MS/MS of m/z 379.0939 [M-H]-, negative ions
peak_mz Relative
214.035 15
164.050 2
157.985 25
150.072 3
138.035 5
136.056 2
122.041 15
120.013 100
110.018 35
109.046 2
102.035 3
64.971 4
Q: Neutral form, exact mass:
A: 380.1006
Q: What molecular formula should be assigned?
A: C18H18F2N2O3S
Q: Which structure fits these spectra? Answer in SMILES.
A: Cc1ccc(CNC(=O)c2ccc(F)c(S(=O)(=O)N3CCC3)c2)cc1F
Q: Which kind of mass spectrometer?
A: Bruker timsTOF Pro 2
Q: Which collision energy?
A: 40 eV
Q: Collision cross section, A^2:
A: 190.9
